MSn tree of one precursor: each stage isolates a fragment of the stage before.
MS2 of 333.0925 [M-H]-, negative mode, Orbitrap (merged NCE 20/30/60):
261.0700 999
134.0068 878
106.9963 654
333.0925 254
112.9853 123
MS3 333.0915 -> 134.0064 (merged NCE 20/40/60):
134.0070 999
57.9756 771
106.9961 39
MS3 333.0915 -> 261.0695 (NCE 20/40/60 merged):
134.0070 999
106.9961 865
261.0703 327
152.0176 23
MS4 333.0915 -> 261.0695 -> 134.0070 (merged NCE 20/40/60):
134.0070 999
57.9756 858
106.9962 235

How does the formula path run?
C16H17N2O4S- -(C9H13NO4)-> C7H4NS-
C16H17N2O4S- -(C3H4O2)-> C13H13N2O2S- -(C6H9NO2)-> C7H4NS-
Formula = C16H18N2O4S
Smiles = O=C(O)CCN(C(=O)c1cccc2scnc12)C1CCOCC1
Name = 3-[1-(1,3-benzothiazol-4-yl)-N-(oxan-4-yl)formamido]propanoic acid
